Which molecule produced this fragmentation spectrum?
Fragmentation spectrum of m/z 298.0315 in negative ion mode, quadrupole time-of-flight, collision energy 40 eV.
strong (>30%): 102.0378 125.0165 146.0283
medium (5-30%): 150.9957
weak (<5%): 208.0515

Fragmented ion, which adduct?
[M-H]-
Calculate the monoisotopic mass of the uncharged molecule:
299.0383
PRECURSOR_FORMULA:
C13H13ClNO3S-
Which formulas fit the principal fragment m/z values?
208.0515 C11H11ClNO-, 150.9957 C8H4ClO-, 146.0283 C5H8NO2S-, 125.0165 C7H6Cl-, 102.0378 C4H8NS-
Which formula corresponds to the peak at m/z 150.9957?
C8H4ClO-
What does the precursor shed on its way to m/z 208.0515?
C2H2O2S
Which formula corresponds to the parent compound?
C13H14ClNO3S
How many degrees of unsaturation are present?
7
Which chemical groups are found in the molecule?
carboxylic acid; amide; thioether; benzene ring; aryl chloride
What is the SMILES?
O=C(Cc1cccc(Cl)c1)NC1(C(=O)O)CCSC1
